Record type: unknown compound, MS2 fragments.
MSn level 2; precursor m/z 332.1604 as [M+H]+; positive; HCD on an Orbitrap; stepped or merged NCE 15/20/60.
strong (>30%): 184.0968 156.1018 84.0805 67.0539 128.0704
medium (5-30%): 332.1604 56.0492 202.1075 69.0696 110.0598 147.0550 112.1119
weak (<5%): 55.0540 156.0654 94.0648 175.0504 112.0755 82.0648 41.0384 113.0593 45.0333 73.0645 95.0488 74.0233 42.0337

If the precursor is [M+H]+, then M = 332.1604 - 1.0073 = 331.1531 Da.
20 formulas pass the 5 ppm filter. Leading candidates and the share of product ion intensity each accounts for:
C17H21N3O4 -0.2 ppm, 100%
C10H21N9O2S -2.3 ppm, 99%
C10H18FN9O3 +4.4 ppm, 99%
Fragment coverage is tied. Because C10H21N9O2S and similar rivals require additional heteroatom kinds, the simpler C17H21N3O4 is chosen (-0.2 ppm; RDBE 9).
Going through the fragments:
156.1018 C8H14NO2+, loss of C9H8N2O2
128.0704 C6H10NO2+, loss of C11H12N2O2
110.0598 C6H8NO+, loss of C11H14N2O3
84.0805 C5H10N+, loss of C12H12N2O4; tetrahydropyridinium (piperidine type)
69.0696 C5H9+, loss of C12H13N3O4
67.0539 C5H7+, loss of C12H15N3O4
56.0492 C3H6N+, loss of C14H16N2O4
Assign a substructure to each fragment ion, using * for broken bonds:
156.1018 *N1CCC(C(=O)OCC)CC1
128.0704 *OC(=O)C1CCN(*)CC1
110.0598 *C(=O)C1CCN(*)CC1
84.0805 *C1CCN(*)CC1
This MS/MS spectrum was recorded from CCOC(=O)C1CCN(c2nc(-c3ccc(OC)cc3)no2)CC1, which has the formula C17H21N3O4.
